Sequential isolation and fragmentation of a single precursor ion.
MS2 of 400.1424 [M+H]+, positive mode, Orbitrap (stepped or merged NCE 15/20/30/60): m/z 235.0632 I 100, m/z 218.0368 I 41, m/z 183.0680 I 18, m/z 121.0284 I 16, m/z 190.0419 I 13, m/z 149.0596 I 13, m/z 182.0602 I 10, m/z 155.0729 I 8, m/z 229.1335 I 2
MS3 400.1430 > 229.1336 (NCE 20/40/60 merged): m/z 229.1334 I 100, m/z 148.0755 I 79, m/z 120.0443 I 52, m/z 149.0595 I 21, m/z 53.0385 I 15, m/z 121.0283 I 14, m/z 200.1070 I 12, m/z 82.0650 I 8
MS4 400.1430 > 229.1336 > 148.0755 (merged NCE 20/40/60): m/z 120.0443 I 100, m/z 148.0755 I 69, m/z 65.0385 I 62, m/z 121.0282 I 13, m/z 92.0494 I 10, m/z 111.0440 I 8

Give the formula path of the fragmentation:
C21H23ClN3O3+ -(C7H6ClNO2)-> C14H17N2O+ -(C5H7N)-> C9H10NO+
Neutral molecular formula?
C21H22ClN3O3
Any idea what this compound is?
8'-CHLORO-1-(4-ETHOXYBENZOYL)-3',4'-DIHYDRO-1'H-SPIRO[PIPERIDINE-4,2'-QUINAZOLIN]-4'-ONE
Putative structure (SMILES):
CCOc1ccc(C(=O)N2CCC3(CC2)NC(=O)c2cccc(Cl)c2N3)cc1
